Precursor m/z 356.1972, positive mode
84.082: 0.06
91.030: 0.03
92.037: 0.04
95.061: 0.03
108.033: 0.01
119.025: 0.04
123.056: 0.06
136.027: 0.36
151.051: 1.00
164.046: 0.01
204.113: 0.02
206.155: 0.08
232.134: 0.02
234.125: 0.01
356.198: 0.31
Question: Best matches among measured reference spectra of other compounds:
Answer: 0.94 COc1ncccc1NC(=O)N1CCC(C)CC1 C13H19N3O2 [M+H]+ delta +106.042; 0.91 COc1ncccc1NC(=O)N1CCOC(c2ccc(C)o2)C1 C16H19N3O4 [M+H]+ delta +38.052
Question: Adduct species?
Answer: [M+H]+
Question: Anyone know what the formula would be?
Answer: C20H25N3O3
Question: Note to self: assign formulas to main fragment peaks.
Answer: 206.155 C13H20NO+, 151.051 C7H7N2O2+, 136.027 C6H4N2O2+, 123.056 C6H7N2O+, 84.082 C5H10N+
Question: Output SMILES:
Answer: COc1ncccc1NC(=O)N1CCC(Oc2c(C)cccc2C)CC1
Question: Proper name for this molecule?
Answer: 4-(2,6-dimethylphenoxy)-N-(2-methoxypyridin-3-yl)piperidine-1-carboxamide
Question: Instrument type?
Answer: Bruker timsTOF Pro 2
Question: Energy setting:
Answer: 20/40/60 eV combined
Question: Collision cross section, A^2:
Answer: 197.3
